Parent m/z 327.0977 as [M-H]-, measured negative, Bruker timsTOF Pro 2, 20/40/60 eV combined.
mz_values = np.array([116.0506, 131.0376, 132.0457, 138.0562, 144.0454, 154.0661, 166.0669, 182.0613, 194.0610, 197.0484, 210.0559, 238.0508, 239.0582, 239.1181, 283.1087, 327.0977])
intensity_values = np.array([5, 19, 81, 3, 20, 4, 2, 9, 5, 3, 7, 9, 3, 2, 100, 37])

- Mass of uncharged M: 328.1059
- What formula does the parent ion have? C17H15N2O5-
- Fragment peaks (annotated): 283.1087 C16H15N2O3-; 238.0508 C14H8NO3-; 210.0559 C13H8NO2-; 182.0613 C12H8NO-; 144.0454 C9H6NO-; 132.0457 C8H6NO-; 131.0376 C8H5NO-; 116.0506 C8H6N-
- Fragment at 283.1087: C16H15N2O3-
- Which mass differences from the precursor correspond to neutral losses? CO2 (carbon dioxide) to 283.1087
- Write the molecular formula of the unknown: C17H16N2O5
- Double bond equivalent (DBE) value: 11
- Anyone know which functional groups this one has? carboxylic acid; amide; lactam; benzene ring; furan
- Molecular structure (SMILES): CN(CC(=O)O)C(=O)c1occc1CN1C(=O)Cc2ccccc21
